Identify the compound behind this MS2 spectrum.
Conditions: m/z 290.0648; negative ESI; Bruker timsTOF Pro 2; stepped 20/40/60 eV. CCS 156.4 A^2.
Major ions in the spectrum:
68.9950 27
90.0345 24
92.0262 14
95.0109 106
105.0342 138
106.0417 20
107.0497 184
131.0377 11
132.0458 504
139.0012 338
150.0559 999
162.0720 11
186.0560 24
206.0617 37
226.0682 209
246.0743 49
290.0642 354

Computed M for [M-H]-: 290.0648 + 1.0073 = 291.0721
10 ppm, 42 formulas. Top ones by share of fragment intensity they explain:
C12H12F3NO4 +0.8 ppm, 99%
C10H17N3O3S2 +3.2 ppm, 99%
C8H14N5O5P -4.0 ppm, 99%
The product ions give C12H12F3NO4 and C10H17N3O3S2 the same support; formula: C12H12F3NO4 (+0.8 ppm, RDBE 6).
The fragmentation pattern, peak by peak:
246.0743 C11H11F3NO2-, loss of carbon dioxide (CO2)
226.0682 C11H10F2NO2-, loss of CHFO2
206.0617 C11H9FNO2-, loss of CH2F2O2
150.0559 C8H8NO2-, loss of C4H3F3O2
139.0012 C4H2F3O2-, loss of C8H9NO2
132.0458 C8H6NO-, loss of C4H5F3O3
107.0497 C7H7O-, loss of C5H4F3NO3
105.0342 C7H5O-, loss of C5H6F3NO3
95.0109 C3H2F3-, loss of C9H9NO4
Fragment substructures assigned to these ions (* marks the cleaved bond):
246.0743 *CC(NC(=O)c1ccc(C)cc1O)C(F)(F)F
150.0559 *NC(=O)c1ccc(C)cc1O
139.0012 *C(CC(=O)O)C(F)(F)F
132.0458 *NC(=O)c1ccc(C)cc1*
The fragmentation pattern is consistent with Cc1ccc(C(=O)NC(CC(=O)O)C(F)(F)F)c(O)c1, formula C12H12F3NO4.
